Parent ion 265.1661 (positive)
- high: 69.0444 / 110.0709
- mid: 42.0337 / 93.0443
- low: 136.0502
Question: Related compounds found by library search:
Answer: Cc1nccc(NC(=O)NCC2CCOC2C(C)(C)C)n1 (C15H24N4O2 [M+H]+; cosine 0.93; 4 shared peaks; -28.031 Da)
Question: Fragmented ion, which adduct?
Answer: [M+H]+
Question: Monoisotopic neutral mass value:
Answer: 264.1586
Question: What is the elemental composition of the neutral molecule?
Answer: C13H20N4O2
Question: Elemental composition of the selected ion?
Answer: C13H21N4O2+
Question: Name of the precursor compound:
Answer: 3-(2-methylpyrimidin-4-yl)-1-[1-(oxan-4-yl)ethyl]urea
Question: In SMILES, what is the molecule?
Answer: Cc1nccc(NC(=O)NC(C)C2CCOCC2)n1
Question: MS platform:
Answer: Orbitrap ID-X
Question: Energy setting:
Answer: 60% (normalized)
